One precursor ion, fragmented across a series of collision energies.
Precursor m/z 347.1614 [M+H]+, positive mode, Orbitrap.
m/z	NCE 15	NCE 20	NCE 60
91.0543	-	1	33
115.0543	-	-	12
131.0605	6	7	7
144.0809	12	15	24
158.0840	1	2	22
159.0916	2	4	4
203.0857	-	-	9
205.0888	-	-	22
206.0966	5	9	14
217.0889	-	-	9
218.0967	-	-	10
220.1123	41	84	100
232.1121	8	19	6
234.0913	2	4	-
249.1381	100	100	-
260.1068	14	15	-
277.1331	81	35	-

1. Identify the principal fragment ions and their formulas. 277.1331 C18H17N2O+, 260.1068 C18H14NO+, 249.1381 C17H17N2+, 158.0840 C10H10N2+, 144.0809 C10H10N+, 115.0543 C9H7+, 91.0543 C7H7+
2. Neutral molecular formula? C19H18N6O
3. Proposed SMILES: O=C(NCCc1c[nH]c2ccccc12)C(c1ccccc1)n1cnnn1
4. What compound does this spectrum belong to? EiM08-18158
